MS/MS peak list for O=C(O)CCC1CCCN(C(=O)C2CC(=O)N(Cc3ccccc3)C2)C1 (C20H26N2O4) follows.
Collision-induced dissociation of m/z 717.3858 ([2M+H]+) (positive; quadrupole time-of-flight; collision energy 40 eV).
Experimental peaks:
<5%: 120.0825 [C8H10N+]	91.0557 [C7H7+]. 5-30%: 240.1230 [C12H18NO4+]	140.1090. >30%: 359.1974 [C20H27N2O4+].
Collision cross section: 257.1
